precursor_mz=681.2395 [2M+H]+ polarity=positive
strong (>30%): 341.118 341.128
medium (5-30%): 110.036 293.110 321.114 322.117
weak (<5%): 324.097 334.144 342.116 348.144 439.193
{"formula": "C15H15F3N4O2", "precursor_ion": "C30H31F6N8O4+", "smiles": "Cn1nncc1C(=O)N1CC(C)(C)Oc2ccc(C(F)(F)F)cc21", "instrument": "Bruker timsTOF Pro 2", "collision_energy": "stepped 20/40/60 eV", "ccs": "246.7"}
